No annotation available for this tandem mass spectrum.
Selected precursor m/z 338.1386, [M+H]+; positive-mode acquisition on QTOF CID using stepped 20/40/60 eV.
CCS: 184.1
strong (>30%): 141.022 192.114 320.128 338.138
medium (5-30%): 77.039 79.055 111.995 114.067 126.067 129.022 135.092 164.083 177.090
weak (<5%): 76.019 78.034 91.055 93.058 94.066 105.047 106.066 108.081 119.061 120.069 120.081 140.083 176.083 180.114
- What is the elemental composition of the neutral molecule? C15H20ClN5O2
- SMILES: Cn1nc(C2CC(O)C(CNc3ncccc3Cl)C2)n(C)c1=O
